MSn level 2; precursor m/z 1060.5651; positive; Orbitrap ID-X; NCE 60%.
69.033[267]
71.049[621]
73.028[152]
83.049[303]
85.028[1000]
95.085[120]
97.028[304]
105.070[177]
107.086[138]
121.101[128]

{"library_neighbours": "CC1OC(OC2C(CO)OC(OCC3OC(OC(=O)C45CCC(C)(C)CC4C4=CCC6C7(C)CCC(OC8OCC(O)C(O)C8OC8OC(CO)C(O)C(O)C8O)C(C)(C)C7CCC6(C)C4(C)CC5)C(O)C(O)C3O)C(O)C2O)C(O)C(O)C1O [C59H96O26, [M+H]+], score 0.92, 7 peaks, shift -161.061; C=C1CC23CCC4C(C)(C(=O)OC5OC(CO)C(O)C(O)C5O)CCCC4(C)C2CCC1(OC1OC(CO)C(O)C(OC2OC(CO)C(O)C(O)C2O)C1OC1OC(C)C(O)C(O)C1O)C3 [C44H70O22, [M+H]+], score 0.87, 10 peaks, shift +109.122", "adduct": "[M+NH4]+", "formula": "C52H82O21", "fragments": "97.028 C5H5O2+, 85.028 C4H5O2+, 83.049 C5H7O+, 71.049 C4H7O+, 69.033 C4H5O+", "class": "Terpene glycosides", "np_class": "Terpenoids; Triterpenoids", "groups": "ester; alcohol; glycoside", "smiles": "O1C(C)C(O)C(O)C(O)C1OC1C(CO)OC(OC2CCC3(C)C(CCC4(C)C3CC=C3C5CC(=C)CCC5(C(=O)OC5OC(CO)C(O)C(O)C5O)CCC34C)C2(C)C)C(O)C1OC1OCC(O)C(O)C1O", "reported_from": "Euptelea polyandra"}
